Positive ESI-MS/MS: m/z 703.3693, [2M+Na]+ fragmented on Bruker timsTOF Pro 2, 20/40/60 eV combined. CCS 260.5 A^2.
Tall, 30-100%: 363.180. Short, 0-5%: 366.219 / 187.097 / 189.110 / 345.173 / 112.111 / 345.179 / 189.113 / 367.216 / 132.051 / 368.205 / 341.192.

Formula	C19H24N4O2
Precursor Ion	C38H48N8NaO4+
Smiles	Cn1cnnc1C1CCN(C(=O)COc2ccc3c(c2)CCC3)CC1
